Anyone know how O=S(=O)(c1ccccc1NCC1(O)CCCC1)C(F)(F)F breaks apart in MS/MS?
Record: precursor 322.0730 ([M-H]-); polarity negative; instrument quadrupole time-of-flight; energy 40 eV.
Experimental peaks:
[68.9959,22] "CF3-"
[77.0401,22] "C6H5-"
[82.9611,14]
[107.0376,11]
[123.0145,23] "C6H5NS-"
[124.0224,8] "C6H6NS-"
[132.9578,8] "CF3O2S-"
[134.0071,68]
[134.0422,100]
[139.0087,16]
[150.0006,27]
[155.0048,17] "C6H5NO2S-"
[168.0149,9]
[169.0200,18] "C7H7NO2S-"
[223.9997,20] "C7H5F3NO2S-"
